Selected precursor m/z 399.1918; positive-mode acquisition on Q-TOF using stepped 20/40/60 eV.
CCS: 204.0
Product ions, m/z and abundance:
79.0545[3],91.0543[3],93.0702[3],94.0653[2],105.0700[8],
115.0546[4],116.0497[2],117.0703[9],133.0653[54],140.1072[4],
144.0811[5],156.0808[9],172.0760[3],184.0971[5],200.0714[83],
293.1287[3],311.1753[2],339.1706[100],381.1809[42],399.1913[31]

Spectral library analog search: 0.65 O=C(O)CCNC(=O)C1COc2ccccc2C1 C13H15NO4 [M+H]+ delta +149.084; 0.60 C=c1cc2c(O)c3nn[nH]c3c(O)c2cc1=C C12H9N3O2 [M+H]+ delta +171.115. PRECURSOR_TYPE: [M+H]+. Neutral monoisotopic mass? 398.1842. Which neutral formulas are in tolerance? C22H26N2O5 (+0.9 ppm), C17H29F3N2O3S (-1.4 ppm), C15H24ClFN10 (-3.2 ppm), C16H29F6O2P (+9.0 ppm), C17H32ClFN2O3S (+9.8 ppm); 100 CHNOPSFCl formulas within 10 ppm. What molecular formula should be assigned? C22H26N2O5. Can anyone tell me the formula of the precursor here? C22H27N2O5+. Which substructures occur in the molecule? carboxylic acid, amide, benzene ring, pyrrolidine. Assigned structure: CCc1ccc(-c2cc(C(=O)N3CC4(CCOCC4)CC3CC(=O)O)no2)cc1.
